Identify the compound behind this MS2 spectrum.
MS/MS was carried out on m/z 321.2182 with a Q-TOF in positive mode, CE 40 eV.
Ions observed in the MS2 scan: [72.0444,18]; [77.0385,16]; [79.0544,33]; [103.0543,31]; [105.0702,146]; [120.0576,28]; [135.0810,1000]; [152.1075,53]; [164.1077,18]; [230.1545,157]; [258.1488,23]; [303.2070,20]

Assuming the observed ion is [M+H]+, M is 321.2182 - 1.0073 = 320.2109 Da.
Considering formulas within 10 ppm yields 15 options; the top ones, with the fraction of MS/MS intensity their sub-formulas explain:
C18H28N2O3 +2.9 ppm, 99%
C16H25FN6 -4.8 ppm, 25%
C23H28O -9.7 ppm, 81%
Evidence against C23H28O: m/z 230.1545 is matched only by C15H20NO+ from C18H28N2O3.
In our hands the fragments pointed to C18H28N2O3: +2.9 ppm, RDBE 6.
Identify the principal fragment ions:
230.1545 C15H20NO+, loss of C3H9NO2
152.1075 C9H14NO+, loss of C9H15NO2
135.0810 C9H11O+, loss of C9H18N2O2
105.0702 C8H9+, loss of C10H20N2O3
103.0543 C8H7+, loss of C10H22N2O3
79.0544 C6H7+, loss of C12H22N2O3
Candidate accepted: COc1ccc(CCN2CCCC(O)(CC(=O)N(C)C)C2)cc1, C18H28N2O3.
